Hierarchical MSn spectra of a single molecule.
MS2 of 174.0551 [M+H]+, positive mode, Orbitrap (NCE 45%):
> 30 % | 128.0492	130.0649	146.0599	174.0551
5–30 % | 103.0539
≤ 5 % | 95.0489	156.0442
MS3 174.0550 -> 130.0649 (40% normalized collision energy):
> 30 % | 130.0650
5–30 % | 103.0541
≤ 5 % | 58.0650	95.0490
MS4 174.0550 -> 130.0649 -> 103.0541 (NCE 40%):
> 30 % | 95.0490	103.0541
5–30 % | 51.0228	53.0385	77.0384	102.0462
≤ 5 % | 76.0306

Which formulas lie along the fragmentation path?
C10H8NO2+ -(CO2)-> C9H8N+ -(CHN)-> C8H7+
- Top-ranked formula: C10H7NO2
- Predicted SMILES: O=C(O)c1cncc2ccccc12
- Can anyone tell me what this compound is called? Isoquinoline-4-carboxylic acid
